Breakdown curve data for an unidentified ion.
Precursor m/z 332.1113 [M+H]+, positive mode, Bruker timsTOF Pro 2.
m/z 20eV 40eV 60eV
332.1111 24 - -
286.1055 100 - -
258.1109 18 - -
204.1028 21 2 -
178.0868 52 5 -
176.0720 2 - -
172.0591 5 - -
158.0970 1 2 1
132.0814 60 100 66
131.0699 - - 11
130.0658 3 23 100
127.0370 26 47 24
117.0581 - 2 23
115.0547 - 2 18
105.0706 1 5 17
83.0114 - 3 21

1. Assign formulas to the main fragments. 286.1055 C14H15F3NO2+; 258.1109 C13H15F3NO+; 178.0868 C10H12NO2+; 127.0370 C4H6F3O+; 115.0547 C9H7+; 83.0114 C2H2F3+
2. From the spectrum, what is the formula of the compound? C15H16F3NO4
3. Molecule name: 2-[2-(2,2,2-trifluoroethoxy)propanoyl]-1,2,3,4-tetrahydroisoquinoline-3-carboxylic acid
4. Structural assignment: CC(OCC(F)(F)F)C(=O)N1Cc2ccccc2CC1C(=O)O
